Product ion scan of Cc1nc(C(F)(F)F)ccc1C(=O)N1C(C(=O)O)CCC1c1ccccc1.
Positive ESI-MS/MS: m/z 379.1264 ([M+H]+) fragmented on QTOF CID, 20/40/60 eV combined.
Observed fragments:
strong (>30%): 188.0322 [C8H5F3NO+] 190.0479 [C8H7F3NO+] 379.1270 [C19H18F3N2O3+]
medium (5-30%): 140.0311 [C7H4F2N+] 160.0375 [C7H5F3N+] 161.0447 [C7H6F3N+] 170.0418 190.0866 [C11H12NO2+]
Collision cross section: 178.3
